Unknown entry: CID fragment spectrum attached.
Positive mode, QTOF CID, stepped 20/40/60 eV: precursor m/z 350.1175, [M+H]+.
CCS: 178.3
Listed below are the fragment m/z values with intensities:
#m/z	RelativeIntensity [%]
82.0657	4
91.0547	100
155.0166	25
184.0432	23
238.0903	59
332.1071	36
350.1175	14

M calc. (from [M+H]+): 350.1175 - 1.0073 = 349.1102 Da
Mass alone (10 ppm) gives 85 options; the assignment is C16H19N3O4S, error +1.7 ppm, RDBE 9.
Breaking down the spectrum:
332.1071 C16H18N3O3S+, loss of water (H2O)
238.0903 C12H16NO2S+, loss of C4H4N2O2
184.0432 C8H10NO2S+, loss of C8H10N2O2
155.0166 C7H7O2S+, loss of C9H13N3O2
91.0547 C7H7+, loss of C9H13N3O4S
Fragment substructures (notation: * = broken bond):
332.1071 *C(=O)c1cnn(C2CCCN(S(=O)(=O)c3ccccc3C)C2)c1
238.0903 *C1CCCN(S(=O)(=O)c2ccccc2C)C1
155.0166 *S(=O)(=O)c1ccccc1C
91.0547 *c1ccccc1C
Record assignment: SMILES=Cc1ccccc1S(=O)(=O)N1CCCC(n2cc(C(=O)O)cn2)C1; formula=C16H19N3O4S
